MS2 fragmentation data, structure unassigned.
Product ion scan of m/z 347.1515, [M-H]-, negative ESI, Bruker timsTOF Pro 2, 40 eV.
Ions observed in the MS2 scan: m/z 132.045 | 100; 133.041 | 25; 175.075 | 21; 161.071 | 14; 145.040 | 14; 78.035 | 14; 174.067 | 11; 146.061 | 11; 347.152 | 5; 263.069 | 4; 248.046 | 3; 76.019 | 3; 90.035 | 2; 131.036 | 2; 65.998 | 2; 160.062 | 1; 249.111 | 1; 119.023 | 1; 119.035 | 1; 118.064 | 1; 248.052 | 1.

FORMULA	C20H20N4O2
SMILES	CCc1nn(Cc2cc3ccccc3n(C)c2=O)c(=O)c(C#N)c1CC
